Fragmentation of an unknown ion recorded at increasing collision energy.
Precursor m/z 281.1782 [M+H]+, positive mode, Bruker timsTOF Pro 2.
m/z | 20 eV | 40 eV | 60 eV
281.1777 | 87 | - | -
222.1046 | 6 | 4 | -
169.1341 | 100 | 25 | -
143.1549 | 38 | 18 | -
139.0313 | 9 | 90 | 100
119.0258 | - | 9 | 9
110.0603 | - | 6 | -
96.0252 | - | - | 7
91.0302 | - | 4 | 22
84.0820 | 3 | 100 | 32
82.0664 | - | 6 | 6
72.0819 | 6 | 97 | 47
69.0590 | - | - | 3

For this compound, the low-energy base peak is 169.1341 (C9H17N2O+) and the high-energy base peak is 139.0313 (C6H4FN2O+).
Top-ranked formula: C14H21FN4O. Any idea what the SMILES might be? C(C1CCN(C(=O)Nc2ccncc2F)C1)N(C)CC.
